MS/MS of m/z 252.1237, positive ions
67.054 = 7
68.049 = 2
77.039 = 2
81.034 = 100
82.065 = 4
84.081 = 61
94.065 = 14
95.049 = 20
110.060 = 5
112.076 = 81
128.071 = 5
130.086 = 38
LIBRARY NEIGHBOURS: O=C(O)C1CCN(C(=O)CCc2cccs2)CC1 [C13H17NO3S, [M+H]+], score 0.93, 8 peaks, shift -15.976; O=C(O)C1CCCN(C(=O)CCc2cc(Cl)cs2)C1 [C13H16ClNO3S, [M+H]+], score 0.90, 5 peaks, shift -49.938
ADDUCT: [M+H]+
FORMULA: C13H17NO4
GROUPS: carboxylic acid; amide; piperidine; furan
SMILES: O=C(O)C1CCN(C(=O)CCc2ccco2)CC1
INSTRUMENT: Bruker timsTOF Pro 2
COLLISION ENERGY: 40 eV
CCS: 155.3
